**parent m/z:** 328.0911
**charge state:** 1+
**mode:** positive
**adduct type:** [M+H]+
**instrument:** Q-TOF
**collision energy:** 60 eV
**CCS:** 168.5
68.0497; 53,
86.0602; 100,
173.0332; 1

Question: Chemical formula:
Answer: C14H12F3N3O3
Question: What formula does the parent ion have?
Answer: C14H13F3N3O3+
Question: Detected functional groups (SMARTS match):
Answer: amide; alcohol; benzene ring; pyrrolidine; aryl fluoride
Question: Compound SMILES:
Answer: CC(=O)N1CC(O)CC1c1nc(-c2cc(F)c(F)c(F)c2)no1
